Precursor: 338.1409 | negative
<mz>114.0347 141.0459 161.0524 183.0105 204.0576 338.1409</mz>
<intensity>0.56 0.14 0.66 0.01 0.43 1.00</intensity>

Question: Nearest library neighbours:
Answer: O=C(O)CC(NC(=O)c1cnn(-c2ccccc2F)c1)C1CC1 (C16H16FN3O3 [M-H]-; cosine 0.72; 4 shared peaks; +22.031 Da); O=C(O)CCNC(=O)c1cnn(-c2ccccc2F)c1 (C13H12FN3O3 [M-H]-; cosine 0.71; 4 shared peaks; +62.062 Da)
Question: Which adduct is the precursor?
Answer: [M-H]-
Question: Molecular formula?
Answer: C18H18FN5O
Question: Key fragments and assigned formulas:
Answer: 204.0576 C10H7FN3O-; 161.0524 C9H6FN2-; 141.0459 C9H5N2-
Question: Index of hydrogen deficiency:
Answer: 12
Question: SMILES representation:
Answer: Cn1ncc2c1CCCC2NC(=O)c1ccc(-n2cccn2)c(F)c1
Question: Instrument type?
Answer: Bruker timsTOF Pro 2
Question: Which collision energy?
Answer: stepped 20/40/60 eV
Question: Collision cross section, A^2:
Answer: 188.1
